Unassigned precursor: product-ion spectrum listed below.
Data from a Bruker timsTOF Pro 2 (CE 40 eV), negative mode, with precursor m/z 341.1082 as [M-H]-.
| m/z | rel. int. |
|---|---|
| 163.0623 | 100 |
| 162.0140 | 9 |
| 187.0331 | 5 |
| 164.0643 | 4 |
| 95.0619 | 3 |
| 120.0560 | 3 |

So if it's [M-H]-, the molecule itself is 341.1082 + 1.0073 = 342.1155 Da.
Accurate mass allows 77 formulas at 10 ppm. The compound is C17H18N4O2S (+1.3 ppm, 11 rings plus double bonds).
How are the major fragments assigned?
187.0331 C10H7N2S-, loss of C7H10N2O2
95.0619 C5H7N2-, loss of C12H10N2O2S
The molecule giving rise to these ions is COc1ccc(C)cc1-c1csc(NC(=O)c2cnn(C)c2C)n1 (C17H18N4O2S).
